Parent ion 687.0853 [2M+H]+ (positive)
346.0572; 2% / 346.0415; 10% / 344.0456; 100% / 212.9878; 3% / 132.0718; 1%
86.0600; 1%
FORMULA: C15H15Cl2NO4
FRAGMENTS: 344.0456 C15H16Cl2NO4+
SMILES: O=C(O)C1COCCN1C(=O)C1CC1c1ccc(Cl)c(Cl)c1
INSTRUMENT: Bruker timsTOF Pro 2
COLLISION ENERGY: 20 eV
CCS: 245.4
